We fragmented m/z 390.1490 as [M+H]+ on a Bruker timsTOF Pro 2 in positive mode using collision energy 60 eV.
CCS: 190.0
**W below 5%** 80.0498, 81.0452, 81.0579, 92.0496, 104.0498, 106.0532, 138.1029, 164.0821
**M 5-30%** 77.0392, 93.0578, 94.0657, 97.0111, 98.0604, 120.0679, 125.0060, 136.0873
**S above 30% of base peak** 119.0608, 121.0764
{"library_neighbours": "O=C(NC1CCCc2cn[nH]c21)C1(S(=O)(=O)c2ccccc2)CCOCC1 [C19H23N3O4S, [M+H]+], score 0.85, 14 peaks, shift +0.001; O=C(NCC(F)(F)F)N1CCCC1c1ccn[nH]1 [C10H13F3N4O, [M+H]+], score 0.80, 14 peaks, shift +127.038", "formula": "C19H23N3O4S", "fragments": "121.0764 C7H9N2+, 119.0608 C7H7N2+, 98.0604 C5H8NO+", "diagnostic_ions": "77.0392 = phenyl", "smiles": "O=C(NC1CCc2[nH]ncc2C1)C1(S(=O)(=O)c2ccccc2)CCOCC1"}
